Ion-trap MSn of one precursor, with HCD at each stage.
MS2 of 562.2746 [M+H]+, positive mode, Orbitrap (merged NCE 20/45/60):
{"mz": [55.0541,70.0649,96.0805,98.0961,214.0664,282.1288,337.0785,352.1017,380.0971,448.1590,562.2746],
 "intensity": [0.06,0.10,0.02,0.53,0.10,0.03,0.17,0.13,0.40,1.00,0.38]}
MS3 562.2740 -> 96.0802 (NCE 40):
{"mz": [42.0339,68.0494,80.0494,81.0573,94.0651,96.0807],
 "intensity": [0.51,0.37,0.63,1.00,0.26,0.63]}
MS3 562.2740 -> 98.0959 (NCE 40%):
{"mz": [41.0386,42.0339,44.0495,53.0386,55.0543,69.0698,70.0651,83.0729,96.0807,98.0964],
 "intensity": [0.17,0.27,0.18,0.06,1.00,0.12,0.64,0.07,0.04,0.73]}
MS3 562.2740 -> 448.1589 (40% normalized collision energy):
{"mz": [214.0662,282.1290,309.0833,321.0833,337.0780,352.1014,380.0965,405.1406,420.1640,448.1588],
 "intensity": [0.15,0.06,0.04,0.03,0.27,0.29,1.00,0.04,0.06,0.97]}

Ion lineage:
C27H35F3N7O3+ -(C21H25F3N6O3)-> C6H10N+
C27H35F3N7O3+ -(C21H23F3N6O3)-> C6H12N+
C27H35F3N7O3+ -(C6H14N2)-> C21H21F3N5O3+
formula: C27H34F3N7O3
smiles: c1(Nc2cc(F)c(C(=O)NC3CCN(C)CC3)cc2OC)ncc2c(n1)N(C1CCCC1)CC(F)(F)C(=O)N2C
